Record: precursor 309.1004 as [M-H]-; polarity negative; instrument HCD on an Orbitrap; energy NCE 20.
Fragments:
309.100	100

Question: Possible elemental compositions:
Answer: C11H17F3N4OS (+0.5 ppm), C13H21ClF2N2S (-1.7 ppm), C8H16ClFN8O2 (+2.6 ppm), C8H15F5N4O3 (+4.0 ppm), C8H19ClN8OS (-4.6 ppm); 22 CHNOPSFCl formulas within 5 ppm
Question: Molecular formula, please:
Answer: C11H17F3N4OS
Question: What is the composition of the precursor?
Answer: C11H16F3N4OS-
